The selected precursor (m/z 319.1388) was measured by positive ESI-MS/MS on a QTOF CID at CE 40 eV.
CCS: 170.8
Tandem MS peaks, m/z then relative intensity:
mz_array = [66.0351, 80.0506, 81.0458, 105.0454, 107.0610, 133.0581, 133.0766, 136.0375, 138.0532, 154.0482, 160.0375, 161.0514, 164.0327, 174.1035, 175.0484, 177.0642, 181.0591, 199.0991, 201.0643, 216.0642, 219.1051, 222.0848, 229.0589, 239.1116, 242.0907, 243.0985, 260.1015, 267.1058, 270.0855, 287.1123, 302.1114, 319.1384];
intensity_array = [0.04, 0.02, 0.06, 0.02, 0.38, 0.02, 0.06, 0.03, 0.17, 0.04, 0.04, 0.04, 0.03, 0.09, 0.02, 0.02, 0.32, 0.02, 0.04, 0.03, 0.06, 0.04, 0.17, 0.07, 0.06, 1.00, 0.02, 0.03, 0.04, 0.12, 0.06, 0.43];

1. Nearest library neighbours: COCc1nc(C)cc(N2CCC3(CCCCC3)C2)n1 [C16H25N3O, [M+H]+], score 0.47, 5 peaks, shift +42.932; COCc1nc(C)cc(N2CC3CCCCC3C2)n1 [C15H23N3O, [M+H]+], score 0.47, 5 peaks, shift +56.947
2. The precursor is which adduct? [M+H]+
3. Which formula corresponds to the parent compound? C13H17F3N4O2
4. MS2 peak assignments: 302.1114 C13H15F3N3O2+; 287.1123 C12H14F3N4O+; 270.0855 C12H11F3N3O+; 242.0907 C11H11F3N3+; 229.0589 C10H8F3N2O+; 181.0591 C6H8F3N2O+; 154.0482 C5H7F3NO+; 138.0532 C5H7F3N+
5. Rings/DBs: 6
6. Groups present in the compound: amide; methoxy; pyrrolidine; pyrimidine; trifluoromethyl
7. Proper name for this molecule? (3S,4S)-1-[2-(methoxymethyl)-6-methylpyrimidin-4-yl]-4-(trifluoromethyl)pyrrolidine-3-carboxamide
8. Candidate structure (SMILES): COCc1nc(C)cc(N2CC(C(N)=O)C(C(F)(F)F)C2)n1
